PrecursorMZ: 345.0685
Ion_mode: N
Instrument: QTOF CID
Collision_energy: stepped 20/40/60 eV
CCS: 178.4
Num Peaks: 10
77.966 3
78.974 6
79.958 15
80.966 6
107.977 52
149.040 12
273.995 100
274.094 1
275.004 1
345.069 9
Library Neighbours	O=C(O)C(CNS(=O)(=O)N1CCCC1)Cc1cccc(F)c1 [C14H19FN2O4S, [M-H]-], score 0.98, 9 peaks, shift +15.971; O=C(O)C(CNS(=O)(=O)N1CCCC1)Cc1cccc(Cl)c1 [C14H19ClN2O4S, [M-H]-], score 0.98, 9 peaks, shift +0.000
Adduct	[M-H]-
Formula	C14H19ClN2O4S
Fragments	273.995 C10H9ClNO4S-; 79.958 O3S-; 78.974 HNO2S-; 77.966 NO2S-
Neutral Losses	C4H9N (pyrrolidine) to 273.995
Smiles	O=C(O)C(CNS(=O)(=O)N1CCCC1)Cc1ccc(Cl)cc1
